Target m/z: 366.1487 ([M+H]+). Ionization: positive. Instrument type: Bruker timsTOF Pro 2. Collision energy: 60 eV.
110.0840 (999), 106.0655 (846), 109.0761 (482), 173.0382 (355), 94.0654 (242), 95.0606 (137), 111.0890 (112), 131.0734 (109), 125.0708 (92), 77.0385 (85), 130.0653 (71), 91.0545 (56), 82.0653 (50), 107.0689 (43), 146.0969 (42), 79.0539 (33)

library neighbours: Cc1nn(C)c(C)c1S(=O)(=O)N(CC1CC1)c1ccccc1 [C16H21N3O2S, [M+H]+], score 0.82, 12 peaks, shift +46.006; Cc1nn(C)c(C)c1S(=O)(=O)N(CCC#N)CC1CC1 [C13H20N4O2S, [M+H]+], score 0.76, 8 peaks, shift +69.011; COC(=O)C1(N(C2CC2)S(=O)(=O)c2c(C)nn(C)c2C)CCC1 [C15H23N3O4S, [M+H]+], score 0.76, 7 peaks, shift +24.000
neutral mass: 365.1409
formula: C17H23N3O4S
precursor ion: C17H24N3O4S+
fragments: 110.0840 C6H10N2+, 109.0761 C6H9N2+, 106.0655 C7H8N+
smiles: c1(C)c(S(=O)(=O)Nc2ccc(CC(CC)C(=O)O)cc2)c(C)nn1C
